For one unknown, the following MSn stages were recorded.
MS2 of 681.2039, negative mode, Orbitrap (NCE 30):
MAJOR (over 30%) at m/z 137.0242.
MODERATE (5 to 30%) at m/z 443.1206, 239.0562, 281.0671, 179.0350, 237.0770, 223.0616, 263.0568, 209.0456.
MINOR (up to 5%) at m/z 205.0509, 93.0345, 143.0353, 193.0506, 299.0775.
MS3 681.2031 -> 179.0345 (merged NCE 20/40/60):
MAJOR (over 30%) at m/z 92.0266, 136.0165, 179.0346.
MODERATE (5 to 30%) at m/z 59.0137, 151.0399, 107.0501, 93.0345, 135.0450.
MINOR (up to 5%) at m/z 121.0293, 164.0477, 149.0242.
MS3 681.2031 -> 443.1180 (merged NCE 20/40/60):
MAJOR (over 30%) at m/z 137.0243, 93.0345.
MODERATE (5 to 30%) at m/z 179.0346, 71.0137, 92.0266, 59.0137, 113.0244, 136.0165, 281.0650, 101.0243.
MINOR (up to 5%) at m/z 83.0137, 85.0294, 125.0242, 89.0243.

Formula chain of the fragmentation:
C31H37O17- -(C22H30O13)-> C9H7O4-
C31H37O17- -(C12H14O5)-> C19H23O12-
Which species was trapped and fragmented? [M-H]-. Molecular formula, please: C31H38O17. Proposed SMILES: COc1cc(C=CC(=O)OC2C(O)C(CO)OC2(CO)OC2OC(COC(=O)c3ccc(O)cc3)C(O)C(O)C2O)cc(OC)c1OC. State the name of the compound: Tenuifoliside A.
